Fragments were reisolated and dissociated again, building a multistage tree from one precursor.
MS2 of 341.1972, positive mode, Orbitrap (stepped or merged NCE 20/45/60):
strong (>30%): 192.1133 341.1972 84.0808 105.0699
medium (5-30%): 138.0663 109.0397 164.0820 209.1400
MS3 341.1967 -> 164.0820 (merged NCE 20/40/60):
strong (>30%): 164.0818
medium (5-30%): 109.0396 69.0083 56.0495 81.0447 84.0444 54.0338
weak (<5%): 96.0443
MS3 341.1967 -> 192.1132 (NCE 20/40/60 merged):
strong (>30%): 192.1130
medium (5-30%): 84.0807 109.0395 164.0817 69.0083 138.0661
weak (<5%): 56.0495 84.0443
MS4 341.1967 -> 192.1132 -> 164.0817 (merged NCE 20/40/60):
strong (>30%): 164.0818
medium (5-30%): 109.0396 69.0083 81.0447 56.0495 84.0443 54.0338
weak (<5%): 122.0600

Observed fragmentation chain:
C19H25N4O2+ -(C11H15NO)-> C8H10N3O+
C19H25N4O2+ -(C9H11NO)-> C10H14N3O+ -(C2H4)-> C8H10N3O+
1. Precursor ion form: [M+H]+
2. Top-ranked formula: C19H24N4O2
3. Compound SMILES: Cc1ccc(CC(=O)NC2CCCN(c3nc(C)cc(=O)[nH]3)C2)cc1
